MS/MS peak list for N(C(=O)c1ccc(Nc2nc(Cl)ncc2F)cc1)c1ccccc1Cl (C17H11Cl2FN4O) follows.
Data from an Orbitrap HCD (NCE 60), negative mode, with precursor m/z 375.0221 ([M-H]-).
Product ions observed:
83.004 (5), 90.009 (8), 90.034 (11), 110.015 (100), 126.011 (39), 166.040 (4), 186.046 (6), 220.006 (2), 221.015 (23), 222.023 (12), 224.002 (7)
